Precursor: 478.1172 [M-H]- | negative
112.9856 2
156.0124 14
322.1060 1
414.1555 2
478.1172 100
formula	C23H21N5O5S
class	Organoheterocyclic compounds > Diazines > Pyrimidines and pyrimidine derivatives
smiles	COc1ccccc1Oc1c(NS(=O)(=O)c2ccc(C)cn2)nc(-c2ccncc2)nc1OC
name	Avosentan
instrument	Orbitrap ID-X
collision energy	NCE 20%
